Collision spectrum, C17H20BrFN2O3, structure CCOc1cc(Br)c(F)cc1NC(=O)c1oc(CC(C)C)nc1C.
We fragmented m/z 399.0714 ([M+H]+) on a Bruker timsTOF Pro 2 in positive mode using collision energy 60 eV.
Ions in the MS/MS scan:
84.081	16
96.044	11	C5H6NO+
97.052	42	C5H7NO+
135.046	10
139.100	32	C8H13NO+
140.107	23	C8H14NO+
150.060	12
188.958	100	C6H5BrFN+
198.942	16
203.944	11	C9H3BrN+
212.958	15
215.946	80	C7H4BrFNO+
228.978	41
240.954	15	C9H5BrFNO+
242.957	24
244.949	76	C8H5BrFNO2+
257.980	18
268.949	11
270.952	17
285.976	17	C10H8BrFN2O2+
CCS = 191.3
